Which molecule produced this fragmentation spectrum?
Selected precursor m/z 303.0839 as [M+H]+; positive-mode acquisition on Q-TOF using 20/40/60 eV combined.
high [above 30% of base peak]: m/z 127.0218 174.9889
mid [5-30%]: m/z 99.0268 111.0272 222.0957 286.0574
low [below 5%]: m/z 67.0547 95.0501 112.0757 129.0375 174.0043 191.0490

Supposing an [M+H]+ ion, M works out to 303.0839 - 1.0073 = 302.0766 Da.
A 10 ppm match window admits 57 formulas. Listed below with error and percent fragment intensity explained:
C12H18N2O3S2 +2.4 ppm, 100%
C9H14ClF3N4O2 +2.9 ppm, 100%
C7H10F4N6O3 +5.2 ppm, 100%
C9H16F2N2O5S +6.0 ppm, 100%
Peak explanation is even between C12H18N2O3S2 and C7H10F4N6O3. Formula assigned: C12H18N2O3S2 (+2.4 ppm, RDBE 5).
Fragment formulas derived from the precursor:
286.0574 C12H16NO3S2+, loss of ammonia (H3N)
191.0490 C6H11N2O3S+, loss of C6H8S
174.9889 C6H7O2S2+, loss of C6H12N2O
111.0272 C6H7S+, loss of C6H12N2O3S
99.0268 C5H7S+, loss of C7H12N2O3S
95.0501 C6H7O+, loss of C6H12N2O2S2
Matched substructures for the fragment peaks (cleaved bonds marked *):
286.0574 *C(=O)C1CCCC1NS(=O)(=O)c1cc(C)c(C)s1
191.0490 *S(=O)(=O)NC1CCCC1C(N)=O
174.9889 *S(=O)(=O)c1cc(C)c(C)s1
111.0272 *c1cc(C)c(C)s1
Final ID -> Cc1cc(S(=O)(=O)NC2CCCC2C(N)=O)sc1C | C12H18N2O3S2
